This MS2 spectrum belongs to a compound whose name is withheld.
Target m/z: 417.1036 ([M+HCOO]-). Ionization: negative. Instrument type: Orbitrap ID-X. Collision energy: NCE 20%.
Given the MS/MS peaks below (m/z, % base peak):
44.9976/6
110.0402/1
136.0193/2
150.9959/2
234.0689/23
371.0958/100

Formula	C18H17FN4O2S
Smiles	O=C(Nc1ccc(F)cc1)N1CCC(c2nnc(-c3ccco3)s2)CC1
